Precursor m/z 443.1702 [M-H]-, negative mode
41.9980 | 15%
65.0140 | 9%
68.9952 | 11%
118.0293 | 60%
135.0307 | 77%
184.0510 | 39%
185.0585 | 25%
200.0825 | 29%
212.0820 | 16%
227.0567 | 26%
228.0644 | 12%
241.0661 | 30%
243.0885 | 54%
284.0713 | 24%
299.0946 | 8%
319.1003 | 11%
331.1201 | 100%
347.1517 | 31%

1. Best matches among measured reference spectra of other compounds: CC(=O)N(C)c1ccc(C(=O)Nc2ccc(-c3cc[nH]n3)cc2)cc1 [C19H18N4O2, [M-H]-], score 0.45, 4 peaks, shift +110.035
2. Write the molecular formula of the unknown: C23H23F3N4O2
3. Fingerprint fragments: 41.9980 = cyanate
4. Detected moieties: amide; methoxy; benzene ring; pyrazole; trifluoromethyl
5. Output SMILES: COc1ccc(C2CC(C(F)(F)F)n3ncc(C(=O)NCCc4ccccc4)c3N2)cc1
6. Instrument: Orbitrap ID-X
7. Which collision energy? NCE 60%
